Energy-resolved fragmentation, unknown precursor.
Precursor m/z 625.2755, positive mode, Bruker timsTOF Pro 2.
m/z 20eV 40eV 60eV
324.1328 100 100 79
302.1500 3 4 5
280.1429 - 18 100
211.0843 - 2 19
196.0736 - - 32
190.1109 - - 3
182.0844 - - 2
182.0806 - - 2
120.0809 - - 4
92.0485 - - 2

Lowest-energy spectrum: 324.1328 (C16H19N3NaO3+) on top. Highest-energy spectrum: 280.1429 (C15H19N3NaO+) on top.
What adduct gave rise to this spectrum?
[2M+Na]+
What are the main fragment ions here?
324.1328 C16H19N3NaO3+; 280.1429 C15H19N3NaO+; 196.0736 C11H11NNaO+
What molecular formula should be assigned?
C16H19N3O3
What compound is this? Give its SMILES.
CCCc1nn(C2CCN(c3ccc(C)cc3)C2=O)c(=O)o1
